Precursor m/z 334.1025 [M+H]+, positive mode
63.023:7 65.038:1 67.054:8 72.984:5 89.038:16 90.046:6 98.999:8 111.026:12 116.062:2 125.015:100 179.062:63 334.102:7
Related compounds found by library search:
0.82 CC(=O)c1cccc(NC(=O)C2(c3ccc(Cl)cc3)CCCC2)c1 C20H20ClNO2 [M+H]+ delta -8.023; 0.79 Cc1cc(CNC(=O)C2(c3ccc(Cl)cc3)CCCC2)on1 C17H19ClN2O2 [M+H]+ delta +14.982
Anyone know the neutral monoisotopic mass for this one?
333.0954
Chemical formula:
C18H20ClNOS
Assigned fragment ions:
179.062 C11H12Cl+, 125.015 C7H6Cl+, 111.026 C6H7S+, 89.038 C7H5+, 67.054 C5H7+
Diagnostic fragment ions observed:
125.015 = chlorobenzyl
RDBE:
9
Structure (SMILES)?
C1(C(=O)NCCc2ccsc2)(c2ccc(Cl)cc2)CCCC1
Instrument:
Orbitrap ID-X, MSn scans merged into one pseudo-MS2
Energy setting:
stepped or merged NCE 20/30/40/60
